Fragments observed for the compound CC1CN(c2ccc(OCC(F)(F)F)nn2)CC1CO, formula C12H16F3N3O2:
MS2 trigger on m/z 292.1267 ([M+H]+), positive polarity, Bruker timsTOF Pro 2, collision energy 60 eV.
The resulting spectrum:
79.030:81%
94.040:31% [C4H4N3+]
111.042:31%
122.035:100%
136.051:79% [C6H6N3O+]
178.098:47% [C9H12N3O+]
206.054:54% [C7H7F3N3O+]
218.054:26% [C8H7F3N3O+]
